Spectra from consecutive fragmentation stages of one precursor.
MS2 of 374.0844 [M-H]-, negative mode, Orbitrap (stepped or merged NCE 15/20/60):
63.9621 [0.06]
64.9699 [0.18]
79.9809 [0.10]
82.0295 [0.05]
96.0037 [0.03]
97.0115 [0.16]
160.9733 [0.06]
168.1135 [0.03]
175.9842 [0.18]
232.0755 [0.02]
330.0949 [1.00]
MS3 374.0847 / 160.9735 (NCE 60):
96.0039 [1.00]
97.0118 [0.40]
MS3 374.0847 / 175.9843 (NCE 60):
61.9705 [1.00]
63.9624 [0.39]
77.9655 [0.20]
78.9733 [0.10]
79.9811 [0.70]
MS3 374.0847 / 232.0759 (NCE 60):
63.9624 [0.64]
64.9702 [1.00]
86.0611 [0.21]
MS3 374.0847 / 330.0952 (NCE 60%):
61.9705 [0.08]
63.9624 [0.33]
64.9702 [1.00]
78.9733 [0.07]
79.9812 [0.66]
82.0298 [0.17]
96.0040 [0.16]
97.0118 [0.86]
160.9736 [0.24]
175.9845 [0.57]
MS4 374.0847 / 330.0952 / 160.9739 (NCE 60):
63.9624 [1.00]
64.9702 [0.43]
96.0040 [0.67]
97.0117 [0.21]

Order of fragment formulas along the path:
C14H20N3O5S2-, minus C9H15N3O3 gives C5H5O2S2-
C14H20N3O5S2-, minus C9H14N2O3 gives C5H6NO2S2-
C14H20N3O5S2-, minus C6H6O2S gives C8H14N3O3S-
C14H20N3O5S2-, minus CO2 gives C13H20N3O3S2-, minus C8H15N3O gives C5H5O2S2-
Which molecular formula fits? C14H21N3O5S2. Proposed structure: CCNC(=O)CN1CCN(S(=O)(=O)c2cc(C(=O)O)sc2C)CC1.
